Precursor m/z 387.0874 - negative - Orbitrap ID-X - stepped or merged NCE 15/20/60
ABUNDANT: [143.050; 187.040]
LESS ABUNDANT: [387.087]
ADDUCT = [M-H]-
FORMULA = C23H16O6
CLASS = Naphthalenecarboxylic acids and derivatives
SMILES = O=C(O)c1cc2ccccc2c(Cc2c(O)c(C(=O)O)cc3ccccc23)c1O
NAME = Pamoic acid
